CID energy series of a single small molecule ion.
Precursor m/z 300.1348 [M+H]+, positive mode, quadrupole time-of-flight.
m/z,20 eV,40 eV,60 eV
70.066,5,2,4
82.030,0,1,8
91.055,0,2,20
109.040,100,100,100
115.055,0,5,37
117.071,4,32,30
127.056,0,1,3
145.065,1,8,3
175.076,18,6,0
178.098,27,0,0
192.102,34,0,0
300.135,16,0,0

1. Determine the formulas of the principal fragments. 192.102 C11H14NO2+; 178.098 C9H12N3O+; 175.076 C11H11O2+; 117.071 C9H9+; 115.055 C9H7+; 109.040 C5H5N2O+; 91.055 C7H7+
2. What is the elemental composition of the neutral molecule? C16H17N3O3
3. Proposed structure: Cc1[nH]ncc1C(=O)N1CCCC1c1ccc2c(c1)OCO2
4. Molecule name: 4-[2-(1,3-dioxaindan-5-yl)pyrrolidine-1-carbonyl]-5-methyl-1H-pyrazole
